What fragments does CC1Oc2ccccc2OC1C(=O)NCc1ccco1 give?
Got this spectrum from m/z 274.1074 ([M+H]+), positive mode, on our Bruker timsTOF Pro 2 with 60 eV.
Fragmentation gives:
strong (>30%): 81.034 [C5H5O+]
medium (5-30%): 77.038 [C6H5+] 109.029 [C6H5O2+] 134.036 [C8H6O2+] 149.060 [C9H9O2+]
weak (<5%): 91.054 [C7H7+] 103.053 [C8H7+] 121.028 [C7H5O2+] 148.054 [C9H8O2+]
Collision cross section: 158.8
